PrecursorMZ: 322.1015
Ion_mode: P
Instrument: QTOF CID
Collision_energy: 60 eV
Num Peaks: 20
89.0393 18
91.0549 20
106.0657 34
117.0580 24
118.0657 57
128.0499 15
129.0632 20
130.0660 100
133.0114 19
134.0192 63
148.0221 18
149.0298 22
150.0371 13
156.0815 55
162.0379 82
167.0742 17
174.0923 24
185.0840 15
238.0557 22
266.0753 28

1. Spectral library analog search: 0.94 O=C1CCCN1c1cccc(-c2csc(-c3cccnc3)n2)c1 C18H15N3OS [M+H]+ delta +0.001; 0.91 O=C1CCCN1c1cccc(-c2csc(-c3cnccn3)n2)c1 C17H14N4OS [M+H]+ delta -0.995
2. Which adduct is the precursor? [M+H]+
3. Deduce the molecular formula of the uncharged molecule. C18H15N3OS
4. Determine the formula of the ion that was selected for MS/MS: C18H16N3OS+
5. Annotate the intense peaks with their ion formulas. 266.0753 C15H12N3S+, 238.0557 C14H10N2S+, 162.0379 C9H8NS+, 130.0660 C9H8N+, 118.0657 C8H8N+, 117.0580 C8H7N+, 106.0657 C7H8N+, 89.0393 C7H5+
6. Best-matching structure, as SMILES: c1sc(-c2ccccn2)nc1-c1cccc(N2CCCC2=O)c1
